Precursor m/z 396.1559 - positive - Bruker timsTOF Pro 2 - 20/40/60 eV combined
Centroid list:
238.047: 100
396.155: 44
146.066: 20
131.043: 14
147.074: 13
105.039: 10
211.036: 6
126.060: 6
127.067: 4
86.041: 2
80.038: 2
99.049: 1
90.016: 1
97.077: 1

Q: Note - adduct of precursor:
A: [M+H]+
Q: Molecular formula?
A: C19H23F2N3O2S
Q: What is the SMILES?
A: CCc1ccc(C2=CCN(S(=O)(=O)c3c(C(F)F)c(C)nn3C)CC2)cc1
